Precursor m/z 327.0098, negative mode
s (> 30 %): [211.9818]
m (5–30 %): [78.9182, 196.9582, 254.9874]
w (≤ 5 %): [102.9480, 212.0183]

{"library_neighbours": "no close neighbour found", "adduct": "[M-H]-", "formula": "C11H13BrN4O3", "fragments": "78.9182 Br-", "diagnostic_ions": "78.9182 = bromide", "groups": "carboxylic acid, pyrazole, aryl bromide", "smiles": "CC(C)c1nn2cnn(CCC(=O)O)c(=O)c2c1Br", "instrument": "Orbitrap ID-X", "collision_energy": "NCE 60%"}
